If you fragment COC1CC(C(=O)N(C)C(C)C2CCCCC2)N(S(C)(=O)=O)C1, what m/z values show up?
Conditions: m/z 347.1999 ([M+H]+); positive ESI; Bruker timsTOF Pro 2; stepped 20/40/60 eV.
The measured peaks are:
INTENSE: 100.077 [C5H10NO+], 146.028 [C5H8NO2S+], 178.054 [C6H12NO3S+], 205.065, 237.091
MODERATE: 68.051 [C4H6N+], 315.175 [C15H27N2O3S+], 347.201 [C16H31N2O4S+]
CCS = 181.2
